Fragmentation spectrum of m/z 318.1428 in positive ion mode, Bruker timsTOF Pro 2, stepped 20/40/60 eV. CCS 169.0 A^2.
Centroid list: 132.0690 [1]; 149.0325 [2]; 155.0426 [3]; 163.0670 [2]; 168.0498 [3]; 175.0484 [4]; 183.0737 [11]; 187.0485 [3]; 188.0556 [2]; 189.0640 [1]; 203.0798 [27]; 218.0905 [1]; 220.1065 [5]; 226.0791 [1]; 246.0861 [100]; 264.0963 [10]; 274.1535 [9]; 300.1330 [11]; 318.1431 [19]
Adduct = [M+H]+
Neutral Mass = 317.1351
Formula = C14H18F3N3O2
Fragments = 300.1330 C14H17F3N3O+; 274.1535 C13H19F3N3+; 264.0963 C10H13F3N3O2+; 246.0861 C10H11F3N3O+; 220.1065 C9H13F3N3+; 203.0798 C9H10F3N2+; 175.0484 C7H6F3N2+; 168.0498 C8H6F2N2+
Smiles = O=C(OCC1CC1)N1CCC(c2ncc(C(F)(F)F)[nH]2)CC1
Name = cyclopropylmethyl 4-[5-(trifluoromethyl)-1H-imidazol-2-yl]piperidine-1-carboxylate
